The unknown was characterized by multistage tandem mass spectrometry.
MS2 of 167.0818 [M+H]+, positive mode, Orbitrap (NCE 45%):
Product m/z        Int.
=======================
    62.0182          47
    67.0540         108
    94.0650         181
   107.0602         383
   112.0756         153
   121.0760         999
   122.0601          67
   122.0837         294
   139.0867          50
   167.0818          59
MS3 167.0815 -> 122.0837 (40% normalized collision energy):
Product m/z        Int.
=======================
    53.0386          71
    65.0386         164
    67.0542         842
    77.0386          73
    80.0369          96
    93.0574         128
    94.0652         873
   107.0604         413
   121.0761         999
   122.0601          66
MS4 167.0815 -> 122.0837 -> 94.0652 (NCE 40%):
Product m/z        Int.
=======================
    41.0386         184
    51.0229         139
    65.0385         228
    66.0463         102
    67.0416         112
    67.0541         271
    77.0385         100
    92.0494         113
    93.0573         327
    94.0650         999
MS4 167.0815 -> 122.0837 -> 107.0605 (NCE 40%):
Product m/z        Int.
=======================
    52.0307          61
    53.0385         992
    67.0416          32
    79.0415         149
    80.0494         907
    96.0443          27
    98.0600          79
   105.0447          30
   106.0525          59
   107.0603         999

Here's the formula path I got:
C8H11N2O2+ -(CHO2)-> C7H10N2+ -(CH2N)-> C6H8N+
C8H11N2O2+ -(CHO2)-> C7H10N2+ -(CH3)-> C6H7N2+
- Candidate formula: C8H10N2O2
- Translate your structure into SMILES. CC(C)(C(=O)O)c1cncnc1
